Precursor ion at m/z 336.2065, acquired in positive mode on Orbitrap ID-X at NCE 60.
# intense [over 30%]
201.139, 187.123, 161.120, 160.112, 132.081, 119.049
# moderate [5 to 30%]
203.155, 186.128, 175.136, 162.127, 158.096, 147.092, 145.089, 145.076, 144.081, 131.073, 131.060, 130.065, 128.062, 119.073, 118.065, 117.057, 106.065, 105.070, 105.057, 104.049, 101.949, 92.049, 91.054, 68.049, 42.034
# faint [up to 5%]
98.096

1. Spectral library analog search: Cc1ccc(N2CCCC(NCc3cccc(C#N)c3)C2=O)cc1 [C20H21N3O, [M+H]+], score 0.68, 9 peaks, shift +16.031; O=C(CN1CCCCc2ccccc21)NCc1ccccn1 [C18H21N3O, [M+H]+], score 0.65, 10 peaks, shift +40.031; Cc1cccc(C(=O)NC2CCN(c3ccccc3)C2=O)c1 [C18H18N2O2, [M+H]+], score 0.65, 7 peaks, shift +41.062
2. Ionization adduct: [M+H]+
3. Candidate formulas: C13H29N5O3S (+0.3 ppm), C11H23F2N9O (-0.4 ppm), C13H26F5N3O (-1.1 ppm), C21H25N3O (-1.6 ppm), C8H24F3N9O2 (-3.8 ppm); 9 CHNOPSFCl formulas within 5 ppm
4. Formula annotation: C21H25N3O
5. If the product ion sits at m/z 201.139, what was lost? C8H9NO
6. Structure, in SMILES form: CC(=NNC(=O)c1ccccc1C)c1ccc(N2CCCCC2)cc1
7. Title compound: 2-methyl-N'-{1-[4-(1-piperidinyl)phenyl]ethylidene}benzohydrazide
